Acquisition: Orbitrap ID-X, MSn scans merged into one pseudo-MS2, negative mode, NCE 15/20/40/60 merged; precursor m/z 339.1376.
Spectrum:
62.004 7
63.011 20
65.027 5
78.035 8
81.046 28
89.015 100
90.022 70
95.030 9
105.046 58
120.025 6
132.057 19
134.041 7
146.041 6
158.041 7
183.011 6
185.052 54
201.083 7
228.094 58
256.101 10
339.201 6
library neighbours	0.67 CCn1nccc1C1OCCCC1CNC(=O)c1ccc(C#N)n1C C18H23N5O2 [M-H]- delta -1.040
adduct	[M-H]-
formula	C17H17FN6O
groups	amide, benzene ring, pyrazole, aryl fluoride
smiles	N(C(=O)C(c1ccc(F)cc1)n1cc(-c2cnn(C)c2)nn1)C1CC1
